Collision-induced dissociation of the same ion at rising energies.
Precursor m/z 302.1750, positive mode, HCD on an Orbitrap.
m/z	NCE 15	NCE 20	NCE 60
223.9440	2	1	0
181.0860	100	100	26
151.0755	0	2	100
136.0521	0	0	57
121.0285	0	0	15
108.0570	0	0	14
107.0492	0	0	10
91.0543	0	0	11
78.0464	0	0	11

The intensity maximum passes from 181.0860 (C10H13O3+) at low energy to 151.0755 (C9H11O2+) at high energy.
adduct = [M+H]+
fragments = 181.0860 C10H13O3+, 151.0755 C9H11O2+, 136.0521 C8H8O2+, 121.0285 C7H5O2+, 108.0570 C7H8O+, 91.0543 C7H7+, 78.0464 C6H6+
formula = C18H23NO3
smiles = COc1cc(OC)c(OC)cc1CNC(C)c1ccccc1
